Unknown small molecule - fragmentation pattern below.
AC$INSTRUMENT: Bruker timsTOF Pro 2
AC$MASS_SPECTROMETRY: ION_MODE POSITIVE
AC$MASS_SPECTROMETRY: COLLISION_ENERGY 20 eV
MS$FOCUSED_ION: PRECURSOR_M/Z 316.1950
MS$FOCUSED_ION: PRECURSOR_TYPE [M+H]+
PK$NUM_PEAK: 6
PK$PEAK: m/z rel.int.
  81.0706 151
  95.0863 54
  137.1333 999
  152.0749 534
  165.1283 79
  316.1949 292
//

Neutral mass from [M+H]+: 316.1950 - 1.0073 = 315.1877 Da.
Taking C16H29NO3S from the 14 candidates at 10 ppm (+2.9 ppm error, RDBE 3).
Peak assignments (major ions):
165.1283 C11H17O+, loss of C5H13NO2S
152.0749 C5H14NO2S+, loss of C11H16O
137.1333 C10H17+, loss of C6H13NO3S
95.0863 C7H11+, loss of C9H19NO3S
81.0706 C6H9+, loss of C10H21NO3S
Pieces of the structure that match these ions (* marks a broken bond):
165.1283 *C(=O)C1CCCC2CCCCC21
152.0749 *N(C)C(C)CS(C)(=O)=O
137.1333 *C1CCCC2CCCCC12
95.0863 *CC1CCCCC1*
Hence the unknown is CC(CS(C)(=O)=O)N(C)C(=O)C1CCCC2CCCCC21, corresponding to C16H29NO3S.
